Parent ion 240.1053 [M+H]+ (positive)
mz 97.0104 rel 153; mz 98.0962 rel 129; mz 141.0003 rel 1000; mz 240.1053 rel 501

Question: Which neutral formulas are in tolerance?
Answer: C12H17NO2S (+0.1 ppm), C7H18ClN5S (+3.7 ppm), C9H18FNO3S (-4.7 ppm); 5 CHNOPSFCl formulas within 5 ppm
Question: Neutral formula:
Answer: C12H17NO2S
Question: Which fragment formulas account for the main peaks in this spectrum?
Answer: 141.0003 C6H5O2S+, 98.0962 C6H12N+, 97.0104 C5H5S+
Question: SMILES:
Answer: CC1CCCCN1Cc1ccc(C(=O)O)s1
Question: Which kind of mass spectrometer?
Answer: Orbitrap ID-X
Question: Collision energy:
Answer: 20% (normalized)
